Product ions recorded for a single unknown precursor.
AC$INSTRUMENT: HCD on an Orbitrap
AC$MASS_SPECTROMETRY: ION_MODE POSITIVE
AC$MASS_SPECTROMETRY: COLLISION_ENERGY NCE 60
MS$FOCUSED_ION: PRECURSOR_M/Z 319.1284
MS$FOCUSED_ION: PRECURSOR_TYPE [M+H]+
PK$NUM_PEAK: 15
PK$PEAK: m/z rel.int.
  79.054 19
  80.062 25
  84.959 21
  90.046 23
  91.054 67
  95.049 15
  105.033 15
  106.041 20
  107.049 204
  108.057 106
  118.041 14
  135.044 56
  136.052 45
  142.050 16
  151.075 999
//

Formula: C16H18N2O5
Smiles: COc1ccc(CNC(=O)c2cc(=O)c(OC)c[nH]2)cc1OC
